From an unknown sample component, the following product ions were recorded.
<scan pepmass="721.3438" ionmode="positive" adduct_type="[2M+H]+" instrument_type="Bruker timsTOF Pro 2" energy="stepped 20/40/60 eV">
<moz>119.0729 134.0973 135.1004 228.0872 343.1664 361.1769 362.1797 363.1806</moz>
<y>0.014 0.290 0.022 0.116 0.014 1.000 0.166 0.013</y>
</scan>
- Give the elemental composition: C19H24N2O5
- Deduced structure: CCc1ccccc1N1CC(C(=O)N2CCOC(CC(=O)O)C2)CC1=O
